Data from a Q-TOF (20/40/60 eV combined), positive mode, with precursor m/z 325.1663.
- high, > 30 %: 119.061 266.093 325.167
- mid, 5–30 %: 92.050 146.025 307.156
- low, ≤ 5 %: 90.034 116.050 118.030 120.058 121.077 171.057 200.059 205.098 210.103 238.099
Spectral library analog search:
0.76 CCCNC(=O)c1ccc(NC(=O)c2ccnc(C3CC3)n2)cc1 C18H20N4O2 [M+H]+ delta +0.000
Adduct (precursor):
[M+H]+
Formula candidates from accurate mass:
C18H20N4O2 (+1.2 ppm), C17H25ClN2O2 (-4.4 ppm), C15H30ClO3P (-9.5 ppm); 34 CHNOPSFCl formulas within 10 ppm
Suggest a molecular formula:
C18H20N4O2
Interpreted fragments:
307.156 C18H19N4O+; 266.093 C15H12N3O2+; 238.099 C14H12N3O+; 205.098 C11H13N2O2+; 146.025 C8H4NO2+; 120.058 C6H6N3+; 119.061 C7H7N2+; 92.050 C6H6N+
Structure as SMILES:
CCN(C)C(=O)c1cccc(NC(=O)c2ccnc(C3CC3)n2)c1
Title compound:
2-cyclopropyl-N-{3-[ethyl(methyl)carbamoyl]phenyl}pyrimidine-4-carboxamide
